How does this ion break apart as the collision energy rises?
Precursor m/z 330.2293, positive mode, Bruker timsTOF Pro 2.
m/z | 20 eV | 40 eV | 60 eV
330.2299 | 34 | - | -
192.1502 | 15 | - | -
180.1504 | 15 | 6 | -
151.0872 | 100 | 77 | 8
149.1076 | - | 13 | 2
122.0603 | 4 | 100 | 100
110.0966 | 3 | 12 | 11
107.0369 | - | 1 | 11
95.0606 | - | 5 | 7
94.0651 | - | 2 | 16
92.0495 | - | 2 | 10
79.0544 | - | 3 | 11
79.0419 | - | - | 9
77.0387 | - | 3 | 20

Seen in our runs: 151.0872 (C8H11N2O+) tops the low-energy scan, 122.0603 (C7H8NO+) tops the high-energy scan.
How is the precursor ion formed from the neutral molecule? [M+H]+
Product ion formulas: 192.1502 C11H18N3+; 180.1504 C10H18N3+; 151.0872 C8H11N2O+; 149.1076 C9H13N2+; 122.0603 C7H8NO+; 110.0966 C7H12N+; 94.0651 C6H8N+; 79.0544 C6H7+
Formula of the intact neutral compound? C18H27N5O
Resolved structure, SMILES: COc1cccc(CNCC2CCCN(C)C2c2ccnn2C)n1
Q: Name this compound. [(6-methoxypyridin-2-yl)methyl]({[(2R,3S)-1-methyl-2-(1-methyl-1H-pyrazol-5-yl)piperidin-3-yl]methyl})amine
